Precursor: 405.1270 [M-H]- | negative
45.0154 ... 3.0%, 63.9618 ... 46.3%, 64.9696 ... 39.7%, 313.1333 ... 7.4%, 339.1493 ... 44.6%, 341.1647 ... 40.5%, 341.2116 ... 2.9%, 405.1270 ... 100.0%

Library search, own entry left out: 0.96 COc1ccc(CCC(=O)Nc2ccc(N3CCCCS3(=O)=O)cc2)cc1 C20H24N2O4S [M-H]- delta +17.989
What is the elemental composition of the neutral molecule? C23H22N2O3S
MS2 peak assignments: 341.1647 C23H21N2O-, 339.1493 C23H19N2O-, 313.1333 C21H17N2O-, 64.9696 HO2S-, 63.9618 O2S-
What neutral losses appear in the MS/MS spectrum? O2S (sulfur dioxide) to 341.1647
Unsaturation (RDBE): 14
Give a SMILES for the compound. O=C(Nc1ccc(N2CCCCS2(=O)=O)cc1)c1ccc(-c2ccccc2)cc1
Instrument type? Orbitrap ID-X
CE: NCE 20
